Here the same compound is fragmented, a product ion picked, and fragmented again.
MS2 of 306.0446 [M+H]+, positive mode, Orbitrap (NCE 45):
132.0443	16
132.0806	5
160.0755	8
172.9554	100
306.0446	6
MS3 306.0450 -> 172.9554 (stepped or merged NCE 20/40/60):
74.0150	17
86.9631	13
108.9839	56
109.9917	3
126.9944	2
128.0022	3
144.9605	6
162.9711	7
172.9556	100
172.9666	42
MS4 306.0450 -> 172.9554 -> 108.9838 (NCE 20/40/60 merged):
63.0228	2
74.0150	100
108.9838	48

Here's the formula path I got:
C16H14Cl2NO+ -(C9H11N)-> C7H3Cl2O+ -(CHClO)-> C6H2Cl+
formula	C16H13Cl2NO
smiles	O=C(c1c(Cl)cccc1Cl)N1CCCc2ccccc21
